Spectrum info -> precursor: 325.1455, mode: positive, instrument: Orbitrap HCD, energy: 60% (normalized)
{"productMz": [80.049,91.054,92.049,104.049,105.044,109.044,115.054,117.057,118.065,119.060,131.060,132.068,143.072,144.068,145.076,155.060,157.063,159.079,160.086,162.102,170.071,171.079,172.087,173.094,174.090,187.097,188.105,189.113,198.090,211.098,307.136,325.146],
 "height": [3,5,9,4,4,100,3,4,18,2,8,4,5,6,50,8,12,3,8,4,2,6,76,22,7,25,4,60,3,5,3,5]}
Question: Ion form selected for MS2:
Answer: [M+H]+
Question: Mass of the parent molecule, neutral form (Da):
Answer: 324.1386
Question: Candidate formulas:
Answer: C18H17FN4O (-1.3 ppm), C10H19ClF2N8 (-2.2 ppm), C17H21FO5 (+2.8 ppm); 22 CHNOPSFCl formulas within 5 ppm
Question: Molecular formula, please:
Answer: C18H17FN4O
Question: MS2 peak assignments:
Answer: 189.113 C10H13N4+, 187.097 C10H11N4+, 173.094 C10H11N3+, 172.087 C10H10N3+, 157.063 C9H7N3+, 118.065 C8H8N+, 109.044 C7H6F+, 92.049 C6H6N+
Question: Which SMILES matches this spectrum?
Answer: Cn1nccc1-c1cncc(CNC(=O)Cc2ccc(F)cc2)c1
